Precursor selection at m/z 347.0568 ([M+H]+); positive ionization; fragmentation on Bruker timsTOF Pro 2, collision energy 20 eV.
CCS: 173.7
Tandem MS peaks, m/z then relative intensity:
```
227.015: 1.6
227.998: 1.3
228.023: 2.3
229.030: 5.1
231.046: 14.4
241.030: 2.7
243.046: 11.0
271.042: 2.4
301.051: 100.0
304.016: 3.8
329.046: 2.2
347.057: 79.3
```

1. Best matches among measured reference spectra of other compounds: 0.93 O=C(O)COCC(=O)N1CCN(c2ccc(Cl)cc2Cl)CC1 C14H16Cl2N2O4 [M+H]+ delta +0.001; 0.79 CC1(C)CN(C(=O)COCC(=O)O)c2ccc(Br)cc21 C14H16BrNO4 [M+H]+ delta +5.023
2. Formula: C14H16Cl2N2O4
3. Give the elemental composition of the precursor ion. C14H17Cl2N2O4+
4. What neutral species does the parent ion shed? CH2O2 (formic acid (or H2O + CO)) to 301.051
5. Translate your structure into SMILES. O=C(O)COCC(=O)N1CCN(c2ccc(Cl)c(Cl)c2)CC1
